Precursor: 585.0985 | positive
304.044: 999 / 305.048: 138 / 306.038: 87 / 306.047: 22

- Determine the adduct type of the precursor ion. [2M+Na]+
- Formula: C13H15NO2S2
- Precursor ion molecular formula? C26H30N2NaO4S4+
- Instrument: Bruker timsTOF Pro 2
- Collision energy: 20 eV
- Collision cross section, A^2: 221.9
